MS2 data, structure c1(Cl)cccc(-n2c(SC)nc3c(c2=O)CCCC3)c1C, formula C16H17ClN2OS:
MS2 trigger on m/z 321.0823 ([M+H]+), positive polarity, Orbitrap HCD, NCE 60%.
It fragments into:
big peaks, 30-100%:
67.054 117.057 150.011 198.014 273.079 [C15H14ClN2O+]
mid-size peaks, 5-30%:
79.054 151.019 168.021
